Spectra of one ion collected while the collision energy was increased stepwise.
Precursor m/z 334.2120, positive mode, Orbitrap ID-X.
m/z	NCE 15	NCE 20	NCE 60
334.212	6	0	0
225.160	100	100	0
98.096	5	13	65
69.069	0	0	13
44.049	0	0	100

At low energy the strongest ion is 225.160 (C12H21N2O2+), but at high energy 44.049 (C2H6N+) outgrows it.
In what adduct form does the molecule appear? [M+H]+. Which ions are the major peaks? 225.160 C12H21N2O2+; 98.096 C6H12N+; 69.069 C5H9+; 44.049 C2H6N+. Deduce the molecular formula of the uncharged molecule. C18H27N3O3. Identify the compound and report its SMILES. Cc1cc(OCC2CCCN(C(=O)NC3CCOCC3)C2)ccn1.
